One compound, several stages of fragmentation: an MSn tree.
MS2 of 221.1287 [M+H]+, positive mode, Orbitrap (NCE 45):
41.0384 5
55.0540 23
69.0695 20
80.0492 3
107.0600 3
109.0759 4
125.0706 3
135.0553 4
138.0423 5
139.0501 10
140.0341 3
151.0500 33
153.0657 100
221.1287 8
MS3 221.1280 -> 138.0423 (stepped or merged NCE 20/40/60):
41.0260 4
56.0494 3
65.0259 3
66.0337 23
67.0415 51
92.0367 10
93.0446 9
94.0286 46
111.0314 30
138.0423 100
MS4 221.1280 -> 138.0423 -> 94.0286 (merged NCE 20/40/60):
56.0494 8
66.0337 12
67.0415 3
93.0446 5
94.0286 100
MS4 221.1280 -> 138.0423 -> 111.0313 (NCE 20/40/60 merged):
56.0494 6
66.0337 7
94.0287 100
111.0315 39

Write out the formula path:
C12H17N2O2+ -(C6H11)-> C6H6N2O2+ -(CH2NO)-> C5H4NO+
C12H17N2O2+ -(C6H11)-> C6H6N2O2+ -(CHN)-> C5H5NO2+
Formula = C12H16N2O2
Smiles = c1cc(C(=O)O)cc(N(C)C2CCCC2)n1
